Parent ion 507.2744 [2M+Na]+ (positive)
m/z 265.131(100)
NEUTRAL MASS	242.1419
FORMULA	C15H18N2O
PRECURSOR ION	C30H36N4NaO2+
FRAGMENTS	265.131 C15H18N2NaO+
INSTRUMENT	Bruker timsTOF Pro 2
COLLISION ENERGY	20 eV
CCS	234.1
